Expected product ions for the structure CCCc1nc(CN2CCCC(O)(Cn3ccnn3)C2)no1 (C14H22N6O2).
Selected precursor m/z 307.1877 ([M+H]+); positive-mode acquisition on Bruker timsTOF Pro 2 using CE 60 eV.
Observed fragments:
<peaks>
96.081 = 100.0 C6H10N+
98.061 = 90.8 C5H8NO+
110.097 = 89.1 C7H12N+
94.066 = 43.7 C6H8N+
112.077 = 32.8 C6H10NO+
108.081 = 31.4 C7H10N+
84.081 = 29.3 C5H10N+
80.050 = 25.9 C5H6N+
126.092 = 25.4 C7H12NO+
151.087 = 21.6 C8H11N2O+
135.092 = 19.8 C8H11N2+
82.066 = 18.9 C5H8N+
109.089 = 17.8 C7H11N+
79.054 = 15.2 C6H7+
70.066 = 14.1 C4H8N+
81.070 = 12.0 C6H9+
</peaks>
